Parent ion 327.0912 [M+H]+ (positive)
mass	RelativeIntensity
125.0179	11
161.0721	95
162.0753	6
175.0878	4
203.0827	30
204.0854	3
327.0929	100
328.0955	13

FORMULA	C16H14N4O2S
FRAGMENTS	203.0827 C11H11N2O2+; 175.0878 C10H11N2O+; 161.0721 C9H9N2O+; 125.0179 C5H5N2S+
RDBE	12
GROUPS	nitrile; pyridine; thiophene
SMILES	Cc1[nH]c(=O)c(C#N)c(C)c1CCc1nc(-c2ccsc2)no1
NAME	4,6-dimethyl-2-oxo-5-{2-[3-(thiophen-3-yl)-1,2,4-oxadiazol-5-yl]ethyl}-1,2-dihydropyridine-3-carbonitrile
INSTRUMENT	Bruker timsTOF Pro 2
COLLISION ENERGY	20 eV
CCS	173.6
